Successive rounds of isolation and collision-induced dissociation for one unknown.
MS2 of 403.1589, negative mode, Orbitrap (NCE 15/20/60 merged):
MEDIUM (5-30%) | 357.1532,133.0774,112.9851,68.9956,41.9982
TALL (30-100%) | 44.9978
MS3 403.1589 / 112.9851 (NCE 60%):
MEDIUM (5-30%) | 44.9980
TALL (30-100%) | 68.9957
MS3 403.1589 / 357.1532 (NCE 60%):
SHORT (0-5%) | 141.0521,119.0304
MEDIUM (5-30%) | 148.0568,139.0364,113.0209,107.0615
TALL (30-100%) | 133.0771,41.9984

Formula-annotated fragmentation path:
C20H21F2N4O3-, minus CH2O2 gives C19H19F2N4O-
- Adduct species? [M+HCOO]-
- Formula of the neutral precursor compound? C19H20F2N4O
- SMILES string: O=C(NCCc1cnc(C2CC2)nc1)N1CCc2c(F)ccc(F)c2C1
